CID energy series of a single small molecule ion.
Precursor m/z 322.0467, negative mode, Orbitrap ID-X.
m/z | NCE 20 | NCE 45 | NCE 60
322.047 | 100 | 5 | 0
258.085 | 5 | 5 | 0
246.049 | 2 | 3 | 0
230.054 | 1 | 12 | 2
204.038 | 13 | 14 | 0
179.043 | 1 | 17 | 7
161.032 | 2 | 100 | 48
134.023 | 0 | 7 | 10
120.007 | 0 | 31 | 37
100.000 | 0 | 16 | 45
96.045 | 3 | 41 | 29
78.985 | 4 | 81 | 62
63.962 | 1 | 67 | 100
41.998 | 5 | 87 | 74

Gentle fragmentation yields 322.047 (C11H11F3N3O3S-) as the main ion, while stronger fragmentation makes 63.962 (O2S-) the main ion.
1. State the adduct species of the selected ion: [M-H]-
2. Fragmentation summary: 230.054 C9H7F3N3O-; 96.045 C5H6NO-; 78.985 CH3O2S-; 63.962 O2S-; 41.998 CNO-
3. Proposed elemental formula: C11H12F3N3O3S
4. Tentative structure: Cc1nc(C(=O)NC2CCS(=O)(=O)C2)cc(C(F)(F)F)n1
